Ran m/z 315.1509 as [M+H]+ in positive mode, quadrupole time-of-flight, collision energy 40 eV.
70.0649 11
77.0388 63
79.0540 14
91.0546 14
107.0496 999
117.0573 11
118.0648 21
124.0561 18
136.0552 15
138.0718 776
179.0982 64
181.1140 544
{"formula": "C18H19FN2O2", "fragments": "181.1140 C10H14FN2+, 179.0982 C10H12FN2+, 138.0718 C8H9FN+, 107.0496 C7H7O+, 77.0388 C6H5+", "smiles": "c1cc(O)ccc1CC(=O)N1CCN(c2ccccc2F)CC1"}
